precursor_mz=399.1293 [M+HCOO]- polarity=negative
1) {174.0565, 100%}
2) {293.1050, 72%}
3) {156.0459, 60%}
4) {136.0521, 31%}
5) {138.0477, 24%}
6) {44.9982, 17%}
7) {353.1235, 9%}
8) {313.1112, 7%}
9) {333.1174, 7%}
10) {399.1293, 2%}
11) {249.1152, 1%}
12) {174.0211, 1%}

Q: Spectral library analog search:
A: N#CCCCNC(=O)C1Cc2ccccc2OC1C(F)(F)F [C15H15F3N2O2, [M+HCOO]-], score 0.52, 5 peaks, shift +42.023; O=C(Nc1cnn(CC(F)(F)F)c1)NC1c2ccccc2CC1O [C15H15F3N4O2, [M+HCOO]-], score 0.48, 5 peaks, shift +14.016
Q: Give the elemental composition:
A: C16H17F3N4O2
Q: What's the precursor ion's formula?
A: C17H18F3N4O4-
Q: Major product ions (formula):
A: 174.0565 C10H8NO2-; 156.0459 C10H6NO-; 136.0521 C6H6N3O-
Q: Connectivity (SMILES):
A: O=C(NCc1nccn1CC(F)(F)F)NC1c2ccccc2CC1O
Q: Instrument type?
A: Orbitrap ID-X
Q: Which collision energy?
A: NCE 15%
